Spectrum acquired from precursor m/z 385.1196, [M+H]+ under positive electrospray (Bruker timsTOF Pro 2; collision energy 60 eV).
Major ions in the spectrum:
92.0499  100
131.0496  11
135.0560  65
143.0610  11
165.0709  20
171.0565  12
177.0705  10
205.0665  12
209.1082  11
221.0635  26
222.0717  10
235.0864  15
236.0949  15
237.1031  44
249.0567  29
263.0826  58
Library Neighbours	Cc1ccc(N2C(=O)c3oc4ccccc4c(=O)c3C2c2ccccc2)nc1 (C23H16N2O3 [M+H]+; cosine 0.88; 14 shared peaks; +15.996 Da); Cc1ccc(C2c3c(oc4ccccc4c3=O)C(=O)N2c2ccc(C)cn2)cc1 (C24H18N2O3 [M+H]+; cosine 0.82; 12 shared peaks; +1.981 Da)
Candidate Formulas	C23H16N2O4 (+3.4 ppm), C12H20Cl2F2N8 (-8.5 ppm), C9H23ClF2N6O4S (-9.1 ppm); 158 CHNOPSFCl formulas within 10 ppm
Formula	C23H16N2O4
Smiles	Cc1ccc(N2C(=O)c3oc4ccccc4c(=O)c3C2c2cccc(O)c2)nc1
